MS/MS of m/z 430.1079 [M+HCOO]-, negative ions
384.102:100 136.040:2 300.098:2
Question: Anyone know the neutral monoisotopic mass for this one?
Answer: 385.1096
Question: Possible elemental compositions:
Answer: C19H19N3O4S (+0.2 ppm), C19H17ClFN5O (-2.3 ppm), C13H25Cl2N5O2S (-2.3 ppm), C20H20NO5P (+4.6 ppm); 71 CHNOPSFCl formulas within 5 ppm
Question: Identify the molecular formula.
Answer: C19H19N3O4S
Question: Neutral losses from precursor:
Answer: CH2O2 (formic acid from the adduct) to 384.102
Question: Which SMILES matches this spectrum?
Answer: O=C(NC1CC2CC1N(C(=O)Nc1ccc3c(c1)OCO3)C2)c1cccs1
Question: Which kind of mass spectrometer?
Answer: Orbitrap ID-X
Question: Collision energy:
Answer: NCE 20
